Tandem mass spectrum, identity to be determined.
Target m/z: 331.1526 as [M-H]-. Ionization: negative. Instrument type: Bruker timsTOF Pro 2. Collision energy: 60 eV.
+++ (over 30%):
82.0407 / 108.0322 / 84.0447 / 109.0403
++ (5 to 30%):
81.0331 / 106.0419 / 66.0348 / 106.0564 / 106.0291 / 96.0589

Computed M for [M-H]-: 331.1526 + 1.0073 = 332.1599
There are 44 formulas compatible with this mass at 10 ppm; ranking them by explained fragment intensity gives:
C13H22F2N6S +1.2 ppm, 100%
C15H28N2O2S2 +2.0 ppm, 100%
C15H20N6O3 +0.6 ppm, 98%
Equal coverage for C15H20N6O3 and C13H22F2N6S in the MS/MS; the formula we report is C15H20N6O3 (+0.6 ppm, RDBE 9).
So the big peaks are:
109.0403 C5H5N2O-, loss of C10H14N4O2
106.0419 C5H4N3-, loss of C10H15N3O3
84.0447 C4H6NO-, loss of C11H13N5O2
82.0407 C3H4N3-, loss of C12H15N3O3
66.0348 C4H4N-, loss of C11H15N5O3
Structure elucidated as CCOc1ncccc1NC(=O)N1CCOC(c2nncn2C)C1; its formula is C15H20N6O3.
